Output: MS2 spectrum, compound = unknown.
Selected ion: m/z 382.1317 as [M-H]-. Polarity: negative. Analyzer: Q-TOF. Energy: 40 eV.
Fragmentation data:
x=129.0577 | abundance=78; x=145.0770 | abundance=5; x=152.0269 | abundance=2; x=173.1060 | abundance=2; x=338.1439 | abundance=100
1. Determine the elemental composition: C21H22ClN3O2
2. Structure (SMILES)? O=C(O)c1ccc(CN2CCN(Cc3cc4ccccc4[nH]3)CC2)cc1Cl
